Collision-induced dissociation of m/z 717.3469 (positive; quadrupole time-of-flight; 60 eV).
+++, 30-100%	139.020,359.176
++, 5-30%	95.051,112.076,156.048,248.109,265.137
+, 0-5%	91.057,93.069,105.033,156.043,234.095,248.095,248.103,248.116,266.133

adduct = [2M+H]+
neutral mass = 358.1693
formula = C20H23FN2O3
fragments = 359.176 C20H24FN2O3+; 112.076 C6H10NO+; 93.069 C7H9+
diagnostic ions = 105.033 = benzoyl
smiles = O=C(NC1CC2(CCN(C(=O)c3cc(O)ccc3F)C2)C1)C1CC12CC2
